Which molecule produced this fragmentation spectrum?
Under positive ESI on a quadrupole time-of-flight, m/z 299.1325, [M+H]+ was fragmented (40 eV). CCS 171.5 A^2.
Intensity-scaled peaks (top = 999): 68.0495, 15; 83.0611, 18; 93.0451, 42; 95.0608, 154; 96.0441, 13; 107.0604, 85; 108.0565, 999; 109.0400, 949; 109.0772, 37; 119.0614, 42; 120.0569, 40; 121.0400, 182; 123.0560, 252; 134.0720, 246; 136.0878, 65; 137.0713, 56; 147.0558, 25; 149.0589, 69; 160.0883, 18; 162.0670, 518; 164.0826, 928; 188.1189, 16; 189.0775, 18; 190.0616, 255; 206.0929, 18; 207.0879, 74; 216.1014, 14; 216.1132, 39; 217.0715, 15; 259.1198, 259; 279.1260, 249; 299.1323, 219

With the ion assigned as [M+H]+, the free molecule has mass 299.1325 - 1.0073 = 298.1252.
32 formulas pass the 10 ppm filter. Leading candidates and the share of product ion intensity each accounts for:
C15H20ClFN2O +1.4 ppm, 89%
C13H16F2N4O2 +3.7 ppm, 95%
C16H15FN4O +7.5 ppm, 89%
C12H18N4O5 -8.4 ppm, 90%
Discriminating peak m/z 279.1260: C13H16F2N4O2 explains as C13H16FN4O2+; C12H18N4O5 has no candidate.
Best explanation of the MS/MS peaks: C13H16F2N4O2 (+3.7 ppm, RDBE 7).
Breaking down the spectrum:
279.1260 C13H16FN4O2+, loss of hydrogen fluoride (FH)
259.1198 C13H15N4O2+, loss of F2H2
190.0616 C9H8N3O2+, loss of C4H9F2N
121.0400 C6H5N2O+, loss of C7H12F2N2O
109.0400 C5H5N2O+, loss of C8H12F2N2O
Bond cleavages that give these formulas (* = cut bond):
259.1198 *C(*)(C)C(C)NC(=O)c1oc(-c2cnn(C)c2)nc1C
190.0616 *C(=O)c1oc(-c2cnn(C)c2)nc1C
We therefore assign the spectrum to Cc1nc(-c2cnn(C)c2)oc1C(=O)NC(C)C(C)(F)F, a compound of formula C13H16F2N4O2.
